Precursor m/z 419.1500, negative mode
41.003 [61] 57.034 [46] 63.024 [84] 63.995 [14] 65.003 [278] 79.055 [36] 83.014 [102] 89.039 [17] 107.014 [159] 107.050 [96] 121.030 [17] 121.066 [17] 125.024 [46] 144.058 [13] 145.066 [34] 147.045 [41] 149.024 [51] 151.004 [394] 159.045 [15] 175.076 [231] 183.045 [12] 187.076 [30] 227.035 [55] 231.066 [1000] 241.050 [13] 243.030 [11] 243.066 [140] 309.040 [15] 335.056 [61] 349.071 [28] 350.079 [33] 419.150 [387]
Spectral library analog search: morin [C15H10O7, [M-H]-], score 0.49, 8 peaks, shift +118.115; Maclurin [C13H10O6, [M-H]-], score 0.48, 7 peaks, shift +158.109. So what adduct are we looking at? [M-H]-. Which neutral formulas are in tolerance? C25H24O6 (0.0 ppm), C26H28OS2 (-2.1 ppm), C18H27ClF2N4OS (+2.5 ppm), C15H30FO10P (+2.9 ppm); 92 CHNOPSFCl formulas within 5 ppm. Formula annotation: C25H24O6. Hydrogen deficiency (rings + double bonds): 14. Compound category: Phenylpropanoids and polyketides > Flavonoids. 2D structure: CC(C)=CCc1c(-c2ccc(O)c3c2OC(C)(C)C=C3)oc2cc(O)cc(O)c2c1=O. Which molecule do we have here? Kuwanon A. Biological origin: Morus alba, Morus lhou. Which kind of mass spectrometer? Orbitrap ID-X, MSn scans merged into one pseudo-MS2. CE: NCE 20/40/45/60 merged.
